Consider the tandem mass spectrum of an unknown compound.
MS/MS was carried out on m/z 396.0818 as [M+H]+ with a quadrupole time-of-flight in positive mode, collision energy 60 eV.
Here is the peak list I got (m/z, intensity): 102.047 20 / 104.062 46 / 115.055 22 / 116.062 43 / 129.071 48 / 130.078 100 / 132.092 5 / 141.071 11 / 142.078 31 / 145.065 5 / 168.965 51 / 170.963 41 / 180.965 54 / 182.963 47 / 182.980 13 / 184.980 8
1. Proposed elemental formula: C18H22BrNO4
2. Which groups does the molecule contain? carboxylic acid, amide, benzene ring, piperidine, aryl bromide
3. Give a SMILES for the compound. C1CN(C(=O)C2(c3ccc(Br)cc3)CCOCC2)CCC1C(=O)O
